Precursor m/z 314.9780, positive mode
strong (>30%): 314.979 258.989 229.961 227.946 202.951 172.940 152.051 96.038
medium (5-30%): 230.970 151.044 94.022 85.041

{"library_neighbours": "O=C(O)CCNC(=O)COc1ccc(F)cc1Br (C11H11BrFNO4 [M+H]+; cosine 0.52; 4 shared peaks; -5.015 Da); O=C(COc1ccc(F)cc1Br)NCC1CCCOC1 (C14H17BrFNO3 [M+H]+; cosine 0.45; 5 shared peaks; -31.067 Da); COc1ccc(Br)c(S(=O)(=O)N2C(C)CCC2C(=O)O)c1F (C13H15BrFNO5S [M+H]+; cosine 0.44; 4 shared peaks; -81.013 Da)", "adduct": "[M+H-CH3OH]+", "formula": "C12H12BrFN2O4", "precursor_ion": "C11H9BrFN2O3+", "fragments": "258.989 C9H9BrFN2O+; 202.951 C7H5BrFO+; 172.940 C6H3BrF+; 96.038 C6H5F+; 94.022 C6H3F+", "smiles": "COCc1nn(CCOc2cc(F)cc(Br)c2)c(=O)o1", "instrument": "Bruker timsTOF Pro 2", "collision_energy": "stepped 20/40/60 eV", "ccs": "171.0"}
